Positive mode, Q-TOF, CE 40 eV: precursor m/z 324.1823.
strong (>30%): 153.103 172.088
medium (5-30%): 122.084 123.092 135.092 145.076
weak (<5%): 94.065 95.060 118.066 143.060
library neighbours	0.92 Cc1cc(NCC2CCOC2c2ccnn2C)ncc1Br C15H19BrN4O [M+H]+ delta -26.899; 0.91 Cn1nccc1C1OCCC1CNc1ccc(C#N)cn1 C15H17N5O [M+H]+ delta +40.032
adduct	[M+H]+
formula	C18H21N5O
fragments	172.088 C10H10N3+, 153.103 C8H13N2O+, 123.092 C7H11N2+
smiles	Cn1nccc1C1OCCC1CNc1nc2c(cc1C#N)CCC2
